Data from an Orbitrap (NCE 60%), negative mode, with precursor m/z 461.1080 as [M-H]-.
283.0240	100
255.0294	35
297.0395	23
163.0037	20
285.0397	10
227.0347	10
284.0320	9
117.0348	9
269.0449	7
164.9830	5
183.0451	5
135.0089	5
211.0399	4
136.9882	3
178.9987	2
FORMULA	C22H22O11
FRAGMENTS	297.0395 C16H9O6-; 283.0240 C15H7O6-; 255.0294 C14H7O5-
NP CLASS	Shikimates and Phenylpropanoids; Flavonoids
SMILES	COc1c(OC2OC(CO)C(O)C(O)C2O)cc2oc(-c3ccc(O)cc3)cc(=O)c2c1O
NAME	Homoplantaginin
REPORTED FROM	Salvia rosmarinus, Scutellaria albida, Salvia officinalis, Eriocaulon buergerianum and 8 more
